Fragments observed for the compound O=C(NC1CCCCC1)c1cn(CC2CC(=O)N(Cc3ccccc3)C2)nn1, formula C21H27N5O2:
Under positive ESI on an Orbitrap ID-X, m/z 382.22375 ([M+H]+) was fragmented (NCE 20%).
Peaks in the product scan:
m_z = [91.05421, 100.11206, 146.09650, 172.07593, 181.13367, 215.11818, 229.13370, 255.11276, 273.12372, 300.14600, 354.21777, 382.22433]
ab = [4, 4, 5, 2, 4, 2, 10, 100, 3, 9, 18, 9]
